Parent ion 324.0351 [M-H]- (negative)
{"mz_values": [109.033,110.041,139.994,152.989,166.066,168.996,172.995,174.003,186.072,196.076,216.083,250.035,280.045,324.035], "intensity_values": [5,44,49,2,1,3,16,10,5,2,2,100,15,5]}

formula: C14H12FNO5S
groups: carboxylic acid; methoxy; aniline nitrogen; sulfonamide; benzene ring; aryl fluoride
smiles: COc1ccc(S(=O)(=O)Nc2ccccc2F)cc1C(=O)O
name: 5-[(2-fluorophenyl)sulfamoyl]-2-methoxybenzoic acid
instrument: Bruker timsTOF Pro 2
collision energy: 20 eV
ccs: 243.1
